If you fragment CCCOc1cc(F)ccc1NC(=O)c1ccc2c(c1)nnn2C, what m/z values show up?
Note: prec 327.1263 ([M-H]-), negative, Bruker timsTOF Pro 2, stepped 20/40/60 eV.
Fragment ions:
(90.0349, 25) [C6H4N-] (136.0208, 36) [C7H3FNO-] (152.0151, 999) [C7H3FNO2-] (239.0622, 22) (267.0669, 49)
(284.0716, 373) [C14H9FN4O2-] (285.0784, 197) (327.1269, 784) [C17H16FN4O2-]
CCS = 180.0
